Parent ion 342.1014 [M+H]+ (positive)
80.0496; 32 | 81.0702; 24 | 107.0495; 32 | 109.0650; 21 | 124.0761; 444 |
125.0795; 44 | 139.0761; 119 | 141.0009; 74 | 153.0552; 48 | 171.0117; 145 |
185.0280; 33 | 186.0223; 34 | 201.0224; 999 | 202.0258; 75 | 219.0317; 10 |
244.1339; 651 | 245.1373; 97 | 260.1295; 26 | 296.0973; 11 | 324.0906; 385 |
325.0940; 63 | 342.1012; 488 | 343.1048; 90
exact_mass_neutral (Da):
341.0933
Molecular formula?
C15H19NO6S
Which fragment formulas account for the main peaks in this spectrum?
324.0906 C15H18NO5S+, 201.0224 C8H9O4S+, 124.0761 C7H10NO+
What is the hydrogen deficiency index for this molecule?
7
SMILES:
COc1cccc(OC)c1S(=O)(=O)N1C2CCC1C(C(=O)O)C2
Known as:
7-(2,6-dimethoxybenzenesulfonyl)-7-azabicyclo[2.2.1]heptane-2-carboxylic acid
Instrument:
Bruker timsTOF Pro 2
Collision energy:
20 eV
CCS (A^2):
167.5
